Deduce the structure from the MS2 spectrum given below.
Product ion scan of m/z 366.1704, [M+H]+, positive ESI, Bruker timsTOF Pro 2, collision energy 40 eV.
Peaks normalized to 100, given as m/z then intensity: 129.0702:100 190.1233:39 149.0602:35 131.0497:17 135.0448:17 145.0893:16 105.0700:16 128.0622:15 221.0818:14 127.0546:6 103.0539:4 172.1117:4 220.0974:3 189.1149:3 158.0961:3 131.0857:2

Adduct [M+H]+ -> M = 366.1704 - 1.0073 = 365.1631 Da
Candidate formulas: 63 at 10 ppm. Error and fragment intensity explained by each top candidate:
C15H23N7O2S -0.7 ppm, 100%
C22H23NO4 +1.1 ppm, 100%
C19H24FNO5 -2.0 ppm, 100%
C17H24ClN5O2 +3.5 ppm, 95%
Fragment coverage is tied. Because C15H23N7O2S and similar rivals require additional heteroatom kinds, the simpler C22H23NO4 is chosen (+1.1 ppm; RDBE 12).
Subformula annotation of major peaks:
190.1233 C12H16NO+, loss of C10H8O3
149.0602 C9H9O2+, loss of C13H15NO2
135.0448 C8H7O2+, loss of C14H17NO2
131.0497 C9H7O+, loss of C13H17NO3
129.0702 C10H9+, loss of C12H15NO4
Match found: C22H23NO4 / C(CC(=O)N1CCOC2(CCc3ccccc32)C1)c1ccc(C(=O)O)cc1
